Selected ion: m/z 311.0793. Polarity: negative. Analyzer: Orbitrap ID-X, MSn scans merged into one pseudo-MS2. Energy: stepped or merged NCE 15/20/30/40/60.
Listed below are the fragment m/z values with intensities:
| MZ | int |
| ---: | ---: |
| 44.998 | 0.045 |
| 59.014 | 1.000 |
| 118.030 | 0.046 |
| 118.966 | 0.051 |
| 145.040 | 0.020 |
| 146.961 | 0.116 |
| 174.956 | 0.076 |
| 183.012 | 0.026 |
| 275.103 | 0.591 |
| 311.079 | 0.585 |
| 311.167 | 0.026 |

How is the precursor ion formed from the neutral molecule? [M+Cl]-. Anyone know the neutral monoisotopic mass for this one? 276.1110. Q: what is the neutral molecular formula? C14H16N2O4. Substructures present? amide; alcohol; nitrile; benzene ring. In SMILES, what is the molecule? CC(=O)N(O)C1c2cc(C#N)ccc2OC(C)(C)C1O.
